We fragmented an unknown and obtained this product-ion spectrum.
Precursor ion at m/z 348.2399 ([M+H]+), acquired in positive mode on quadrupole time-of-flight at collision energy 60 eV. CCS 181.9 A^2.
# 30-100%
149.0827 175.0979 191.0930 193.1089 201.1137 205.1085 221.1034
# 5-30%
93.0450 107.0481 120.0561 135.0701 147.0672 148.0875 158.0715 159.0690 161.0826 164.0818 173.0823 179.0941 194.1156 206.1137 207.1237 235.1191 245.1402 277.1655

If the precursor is [M+H]+, then M = 348.2399 - 1.0073 = 347.2326 Da.
The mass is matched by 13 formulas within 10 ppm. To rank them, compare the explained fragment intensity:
C18H29N5O2 +1.4 ppm, 96%
C16H34N3O3P -3.3 ppm, 68%
C17H33NO6 +5.3 ppm, 57%
C13H30ClN9 +3.9 ppm, 51%
C18H37NOS2 +2.8 ppm, 49%
Preferred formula C18H29N5O2 -- +1.4 ppm, RDBE 7, strongest fragment support.
Proposed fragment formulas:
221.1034 C10H13N4O2+, loss of C8H17N
205.1085 C10H13N4O+, loss of C8H17NO
201.1137 C11H13N4+, loss of C7H17NO2
193.1089 C9H13N4O+, loss of C9H17NO
191.0930 C9H11N4O+, loss of C9H19NO
175.0979 C9H11N4+, loss of C9H19NO2
149.0827 C7H9N4+, loss of C11H21NO2
The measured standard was 4-{4-[(2S,4S)-4-methoxy-2-[(pyrrolidin-1-yl)methyl]pyrrolidin-1-yl]pyrimidin-2-yl}morpholine (C18H29N5O2), SMILES COC1CC(CN2CCCC2)N(c2ccnc(N3CCOCC3)n2)C1.
Stereochemistry: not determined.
